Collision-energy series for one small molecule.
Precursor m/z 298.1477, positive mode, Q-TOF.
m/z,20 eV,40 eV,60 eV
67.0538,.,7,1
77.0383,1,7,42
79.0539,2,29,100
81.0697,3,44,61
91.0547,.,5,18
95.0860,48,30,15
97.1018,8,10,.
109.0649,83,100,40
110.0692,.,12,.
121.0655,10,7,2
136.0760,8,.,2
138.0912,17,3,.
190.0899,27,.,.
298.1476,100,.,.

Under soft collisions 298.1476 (C15H24NO3S+) leads; under hard collisions 79.0539 (C6H7+) leads.
Which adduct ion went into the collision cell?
[M+H-CH3OH]+
Candidate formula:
C16H27NO4S
What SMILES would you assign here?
C1CC2(CCN1S(=O)(=O)CCC1CCCC1)CC2C(=O)OC
